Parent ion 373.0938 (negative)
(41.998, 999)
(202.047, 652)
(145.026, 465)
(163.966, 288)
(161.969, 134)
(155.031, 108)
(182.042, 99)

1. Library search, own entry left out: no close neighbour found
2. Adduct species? [M+Cl]-
3. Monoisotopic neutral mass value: 338.1242
4. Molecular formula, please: C17H17F3N2O2
5. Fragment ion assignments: 182.042 C9H6F2NO-, 41.998 CNO-
6. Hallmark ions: 41.998 = cyanate
7. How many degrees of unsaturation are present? 9
8. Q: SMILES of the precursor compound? Cc1ccc(NC(=O)NCC(O)c2ccc(C(F)(F)F)cc2)cc1
9. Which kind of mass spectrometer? Orbitrap ID-X
10. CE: NCE 60
